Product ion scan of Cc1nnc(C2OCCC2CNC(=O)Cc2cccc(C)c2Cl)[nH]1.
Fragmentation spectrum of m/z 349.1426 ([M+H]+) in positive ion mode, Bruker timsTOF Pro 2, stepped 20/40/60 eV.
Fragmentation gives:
MZ	349.1440	136.0874	166.0982	154.0979	139.0316	183.1250	148.0875	138.1034	103.0547	124.0871	95.0607	78.0361
abundance	100	38	37	37	34	12	8	4	4	4	3	3
ion	C17H22ClN4O2+	C7H10N3+	C8H12N3O+	C7H12N3O+	C8H8Cl+	C8H15N4O+	C8H10N3+	C7H12N3+	C8H7+	C6H10N3+	-	C5H4N+
